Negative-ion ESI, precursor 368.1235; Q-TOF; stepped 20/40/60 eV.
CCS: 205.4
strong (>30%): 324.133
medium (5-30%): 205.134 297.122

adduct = [M-H]-
formula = C17H18F3N3O3
smiles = CCN(C(=O)c1ccc(-n2ncc(C(=O)O)c2C(F)(F)F)cc1)C(C)C
